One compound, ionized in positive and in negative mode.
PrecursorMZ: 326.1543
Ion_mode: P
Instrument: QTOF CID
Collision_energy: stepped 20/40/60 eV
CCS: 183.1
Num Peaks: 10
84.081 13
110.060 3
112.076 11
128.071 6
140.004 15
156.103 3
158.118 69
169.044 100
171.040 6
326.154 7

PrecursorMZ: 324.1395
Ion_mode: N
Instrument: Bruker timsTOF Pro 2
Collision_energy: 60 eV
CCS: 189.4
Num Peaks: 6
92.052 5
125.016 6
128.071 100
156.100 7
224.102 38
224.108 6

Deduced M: 325.1470 from 326.1543 as [M+H]+; 325.1468 from 324.1395 as [M-H]-.
- From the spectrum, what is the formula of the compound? C15H23N3O3S
- Fragment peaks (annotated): from the [M+H]+ precursor, 169.044 C7H9N2OS+; 158.118 C8H16NO2+; 140.004 C5H4N2OS+; 112.076 C6H10NO+; 84.081 C5H10N+
- Inferred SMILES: N(C(=O)N1CCC(C(=O)OCC)CC1)c1nc(CCC)cs1
